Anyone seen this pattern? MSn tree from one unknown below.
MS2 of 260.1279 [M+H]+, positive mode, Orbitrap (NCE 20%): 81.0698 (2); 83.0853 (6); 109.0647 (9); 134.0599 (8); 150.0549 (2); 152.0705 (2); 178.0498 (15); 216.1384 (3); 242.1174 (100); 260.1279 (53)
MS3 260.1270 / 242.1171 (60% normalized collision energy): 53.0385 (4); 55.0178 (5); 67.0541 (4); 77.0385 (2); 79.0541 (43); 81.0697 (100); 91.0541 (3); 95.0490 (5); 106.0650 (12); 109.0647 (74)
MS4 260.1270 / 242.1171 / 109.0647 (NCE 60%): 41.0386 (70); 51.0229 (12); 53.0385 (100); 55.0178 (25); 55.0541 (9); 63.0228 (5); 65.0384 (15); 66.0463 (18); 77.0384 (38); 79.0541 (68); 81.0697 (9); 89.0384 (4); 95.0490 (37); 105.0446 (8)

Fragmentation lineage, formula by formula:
C15H18NO3+, minus H2O gives C15H16NO2+, minus C8H7NO gives C7H9O+
Suggest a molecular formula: C15H17NO3. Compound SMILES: Cc1ccc(NC(=O)C2C3CCCC32)cc1C(=O)O.
